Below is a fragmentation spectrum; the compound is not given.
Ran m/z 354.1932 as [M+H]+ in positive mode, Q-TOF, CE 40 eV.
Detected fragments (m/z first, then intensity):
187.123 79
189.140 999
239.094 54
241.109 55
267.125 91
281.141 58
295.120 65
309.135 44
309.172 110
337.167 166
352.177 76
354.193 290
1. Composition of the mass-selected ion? C19H24N5O2+
2. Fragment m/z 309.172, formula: C18H21N4O+
3. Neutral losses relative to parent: H3N (ammonia) to 337.167; CH3NO (formamide (or NH3 + CO)) to 309.172
4. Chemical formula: C19H23N5O2
5. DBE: 11
6. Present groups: amide, aniline nitrogen, pyridine, piperidine
7. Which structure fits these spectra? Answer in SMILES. CC1CCN(c2ccc(CNC(=O)c3ccc(C(N)=O)nc3)cn2)CC1
8. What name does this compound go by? N5-{[6-(4-methylpiperidin-1-yl)pyridin-3-yl]methyl}pyridine-2,5-dicarboxamide
